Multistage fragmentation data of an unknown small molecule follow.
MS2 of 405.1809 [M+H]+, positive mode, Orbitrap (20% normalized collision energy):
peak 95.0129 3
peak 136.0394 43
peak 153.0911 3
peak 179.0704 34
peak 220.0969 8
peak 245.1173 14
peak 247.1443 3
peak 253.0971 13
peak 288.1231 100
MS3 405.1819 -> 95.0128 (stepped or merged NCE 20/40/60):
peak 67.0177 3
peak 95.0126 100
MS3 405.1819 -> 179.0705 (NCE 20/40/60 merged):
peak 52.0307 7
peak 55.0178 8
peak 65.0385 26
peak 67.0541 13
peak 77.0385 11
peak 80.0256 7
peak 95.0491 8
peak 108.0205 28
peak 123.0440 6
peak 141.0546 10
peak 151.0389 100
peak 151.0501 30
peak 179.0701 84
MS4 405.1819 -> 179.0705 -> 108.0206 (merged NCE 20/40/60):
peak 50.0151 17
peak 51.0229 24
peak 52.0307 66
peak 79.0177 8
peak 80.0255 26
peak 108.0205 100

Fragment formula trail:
C24H25N2O4+ -(C19H22N2O2)-> C5H3O2+
{"formula": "C24H24N2O4", "smiles": "CCOc1ccc(C(CNC(=O)c2ccco2)c2c[nH]c3ccccc23)cc1OC"}
